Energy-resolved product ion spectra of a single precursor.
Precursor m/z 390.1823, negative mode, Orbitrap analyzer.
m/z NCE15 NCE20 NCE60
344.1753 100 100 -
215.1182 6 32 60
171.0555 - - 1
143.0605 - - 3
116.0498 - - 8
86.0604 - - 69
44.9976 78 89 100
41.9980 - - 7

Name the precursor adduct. [M+HCOO]-. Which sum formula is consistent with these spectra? C22H23N3O. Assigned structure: CCCC(=O)N(Cc1cccc2[nH]ccc12)Cc1cccc2[nH]ccc12.
